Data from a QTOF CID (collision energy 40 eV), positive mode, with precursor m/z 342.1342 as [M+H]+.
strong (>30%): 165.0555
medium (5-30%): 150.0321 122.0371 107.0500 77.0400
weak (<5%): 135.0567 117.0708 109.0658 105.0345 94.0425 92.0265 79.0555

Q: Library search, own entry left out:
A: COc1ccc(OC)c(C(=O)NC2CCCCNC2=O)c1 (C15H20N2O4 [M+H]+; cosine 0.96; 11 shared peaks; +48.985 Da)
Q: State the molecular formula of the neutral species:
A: C19H19NO5
Q: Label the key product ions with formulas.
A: 165.0555 C9H9O3+; 122.0371 C7H6O2+; 107.0500 C7H7O+
Q: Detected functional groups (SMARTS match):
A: carboxylic acid; amide; methoxy; benzene ring
Q: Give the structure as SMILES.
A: COc1ccc(OC)c(C(=O)N2CCc3c(cccc3C(=O)O)C2)c1
